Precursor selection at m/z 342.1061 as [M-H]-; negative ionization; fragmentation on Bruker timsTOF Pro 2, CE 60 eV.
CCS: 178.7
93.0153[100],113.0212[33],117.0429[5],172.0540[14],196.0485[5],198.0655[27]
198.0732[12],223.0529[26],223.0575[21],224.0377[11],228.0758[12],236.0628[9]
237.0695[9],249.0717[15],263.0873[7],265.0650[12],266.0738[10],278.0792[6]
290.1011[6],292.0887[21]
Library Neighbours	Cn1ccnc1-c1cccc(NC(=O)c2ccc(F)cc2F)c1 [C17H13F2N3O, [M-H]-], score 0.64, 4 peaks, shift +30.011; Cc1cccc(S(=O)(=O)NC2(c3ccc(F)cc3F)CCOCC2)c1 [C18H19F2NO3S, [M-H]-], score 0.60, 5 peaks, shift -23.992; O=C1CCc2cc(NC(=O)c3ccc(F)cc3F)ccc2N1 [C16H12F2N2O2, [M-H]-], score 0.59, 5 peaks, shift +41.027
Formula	C18H15F2N3O2
Fragments	292.0887 C17H11FN3O-, 198.0655 C11H8N3O-, 113.0212 C6H3F2-
Smiles	O=C(Nc1ccc2[nH]c(C3CCCO3)nc2c1)c1c(F)cccc1F
